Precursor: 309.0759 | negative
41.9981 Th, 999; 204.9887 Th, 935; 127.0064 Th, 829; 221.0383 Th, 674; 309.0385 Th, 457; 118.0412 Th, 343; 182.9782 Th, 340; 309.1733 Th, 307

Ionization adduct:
[M-H]-
Computed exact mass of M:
310.0833
Elemental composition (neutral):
C13H15ClN4O3
Which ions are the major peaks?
127.0064 C5H4ClN2-; 118.0412 C6H4N3-; 41.9981 CNO-
Compound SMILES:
n1cc(Cl)cc(NC(=O)NC2CC(=O)N(C(C)C)C2=O)c1
Instrument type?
Orbitrap ID-X
Which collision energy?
30% (normalized)
